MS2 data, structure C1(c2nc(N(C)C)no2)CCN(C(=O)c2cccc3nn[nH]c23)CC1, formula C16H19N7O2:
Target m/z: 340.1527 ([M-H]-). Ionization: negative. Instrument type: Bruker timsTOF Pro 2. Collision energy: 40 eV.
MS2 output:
m/z 117.033 (13)
m/z 118.042 (16) "C6H4N3-"
m/z 131.049 (9)
m/z 138.067 (4) "C6H8N3O-"
m/z 145.042 (7)
m/z 150.068 (100) "C7H8N3O-"
m/z 152.083 (6) "C7H10N3O-"
m/z 161.047 (17) "C7H5N4O-"
m/z 173.049 (4) "C8H5N4O-"
m/z 187.063 (14) "C9H7N4O-"
m/z 195.125 (9) "C9H15N4O-"
m/z 227.094 (25) "C12H11N4O-"
m/z 253.075 (6)
m/z 254.105 (7)
m/z 255.089 (71)
m/z 340.153 (13) "C16H18N7O2-"
